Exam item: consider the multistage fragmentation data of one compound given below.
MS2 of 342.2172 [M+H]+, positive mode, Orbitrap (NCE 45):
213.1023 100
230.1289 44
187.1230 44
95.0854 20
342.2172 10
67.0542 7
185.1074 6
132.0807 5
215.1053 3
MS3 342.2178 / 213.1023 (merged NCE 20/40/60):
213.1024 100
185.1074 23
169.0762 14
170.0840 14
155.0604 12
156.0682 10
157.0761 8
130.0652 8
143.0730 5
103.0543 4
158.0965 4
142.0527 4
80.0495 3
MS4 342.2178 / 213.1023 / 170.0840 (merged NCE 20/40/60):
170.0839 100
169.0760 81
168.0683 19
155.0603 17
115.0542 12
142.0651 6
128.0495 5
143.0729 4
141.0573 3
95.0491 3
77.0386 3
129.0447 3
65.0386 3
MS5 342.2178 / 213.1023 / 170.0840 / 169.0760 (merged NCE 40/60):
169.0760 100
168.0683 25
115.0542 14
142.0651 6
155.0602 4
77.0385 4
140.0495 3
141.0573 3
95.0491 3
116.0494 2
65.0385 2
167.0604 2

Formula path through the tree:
C20H28N3O2+, minus C7H15NO gives C13H13N2O+, minus C2H3O gives C11H10N2+, minus H gives C11H9N2+
Neutral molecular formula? C20H27N3O2. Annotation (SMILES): c12ccc(C(=O)NC3CCC(CO)CC3)cc1nc(CC)c(CC)n2.
